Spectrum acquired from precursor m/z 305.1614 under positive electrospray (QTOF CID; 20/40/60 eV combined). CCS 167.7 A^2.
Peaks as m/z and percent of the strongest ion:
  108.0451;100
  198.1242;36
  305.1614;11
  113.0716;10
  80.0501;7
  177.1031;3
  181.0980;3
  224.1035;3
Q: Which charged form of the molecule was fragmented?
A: [M+H]+
Q: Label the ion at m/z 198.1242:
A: C9H16N3O2+
Q: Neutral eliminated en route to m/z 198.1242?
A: C6H5NO
Q: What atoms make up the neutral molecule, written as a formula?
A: C15H20N4O3
Q: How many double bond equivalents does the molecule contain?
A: 8
Q: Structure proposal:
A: CCn1cc(OC2COCC2NC(=O)c2[nH]ccc2C)cn1
Q: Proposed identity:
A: N-[(3S,4S)-4-[(1-ethyl-1H-pyrazol-4-yl)oxy]oxolan-3-yl]-3-methyl-1H-pyrrole-2-carboxamide
